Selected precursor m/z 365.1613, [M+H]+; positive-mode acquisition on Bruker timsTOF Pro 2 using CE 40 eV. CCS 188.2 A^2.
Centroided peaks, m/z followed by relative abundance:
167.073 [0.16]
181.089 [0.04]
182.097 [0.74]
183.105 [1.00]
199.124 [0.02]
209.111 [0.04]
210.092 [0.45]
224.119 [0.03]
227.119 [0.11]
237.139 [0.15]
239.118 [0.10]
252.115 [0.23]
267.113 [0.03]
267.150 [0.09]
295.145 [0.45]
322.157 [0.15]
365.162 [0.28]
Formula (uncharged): C20H20N4O3
Contained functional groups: amide, benzene ring, pyridine, morpholine
SMILES: Cc1ccc2nc(C3CC3)cc(C(=O)N3CCOCC3c3ncon3)c2c1
